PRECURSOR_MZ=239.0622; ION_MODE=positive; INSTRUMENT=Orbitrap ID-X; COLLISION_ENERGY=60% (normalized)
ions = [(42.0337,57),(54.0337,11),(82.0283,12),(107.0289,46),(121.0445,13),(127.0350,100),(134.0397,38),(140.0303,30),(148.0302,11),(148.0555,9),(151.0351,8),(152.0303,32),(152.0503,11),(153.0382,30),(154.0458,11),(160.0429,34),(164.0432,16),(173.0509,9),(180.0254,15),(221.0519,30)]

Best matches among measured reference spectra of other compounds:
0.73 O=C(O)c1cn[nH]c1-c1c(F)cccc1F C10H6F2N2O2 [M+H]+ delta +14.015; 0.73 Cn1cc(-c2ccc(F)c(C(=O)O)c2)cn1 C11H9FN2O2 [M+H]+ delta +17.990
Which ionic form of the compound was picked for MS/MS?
[M+H]+
Anyone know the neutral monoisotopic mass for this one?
238.0554
MolecularFormula:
C11H8F2N2O2
Which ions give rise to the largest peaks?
221.0519 C11H7F2N2O+; 173.0509 C10H6FN2+; 160.0429 C9H5FN2+
Which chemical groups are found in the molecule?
carboxylic acid, benzene ring, pyrazole, aryl fluoride
Proposed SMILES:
Cn1cc(C(=O)O)c(-c2ccc(F)cc2F)n1
